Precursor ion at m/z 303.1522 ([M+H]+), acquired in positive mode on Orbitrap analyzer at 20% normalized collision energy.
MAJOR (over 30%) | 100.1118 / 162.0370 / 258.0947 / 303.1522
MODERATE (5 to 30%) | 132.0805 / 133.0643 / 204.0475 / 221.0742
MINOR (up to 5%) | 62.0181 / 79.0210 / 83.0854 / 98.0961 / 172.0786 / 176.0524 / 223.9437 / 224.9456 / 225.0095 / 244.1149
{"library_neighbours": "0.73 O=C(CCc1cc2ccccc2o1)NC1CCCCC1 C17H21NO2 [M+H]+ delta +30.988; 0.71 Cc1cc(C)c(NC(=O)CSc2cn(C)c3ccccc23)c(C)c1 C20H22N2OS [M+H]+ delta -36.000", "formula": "C17H22N2OS", "groups": "amide, thioether, benzene ring, indole", "smiles": "Cn1cc(SCC(=O)NC2CCCCC2)c2ccccc21"}
